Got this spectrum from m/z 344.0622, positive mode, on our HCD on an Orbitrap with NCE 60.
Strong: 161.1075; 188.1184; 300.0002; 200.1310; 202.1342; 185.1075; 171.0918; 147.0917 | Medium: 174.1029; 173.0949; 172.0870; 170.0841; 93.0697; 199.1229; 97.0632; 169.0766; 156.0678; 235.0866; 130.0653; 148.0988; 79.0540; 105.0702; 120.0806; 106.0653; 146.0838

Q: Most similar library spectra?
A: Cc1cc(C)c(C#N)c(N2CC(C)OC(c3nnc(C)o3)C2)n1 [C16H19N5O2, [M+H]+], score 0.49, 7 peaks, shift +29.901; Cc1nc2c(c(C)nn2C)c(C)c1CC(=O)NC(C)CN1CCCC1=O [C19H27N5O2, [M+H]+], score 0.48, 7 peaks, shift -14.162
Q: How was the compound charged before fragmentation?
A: [M+H]+
Q: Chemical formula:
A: C13H18IN3
Q: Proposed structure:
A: CCC(CC)c1cc(C)nc2c(I)c(C)nn12
Q: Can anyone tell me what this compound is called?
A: 3-iodo-2,5-dimethyl-7-(pentan-3-yl)pyrazolo[1,5-a]pyrimidine
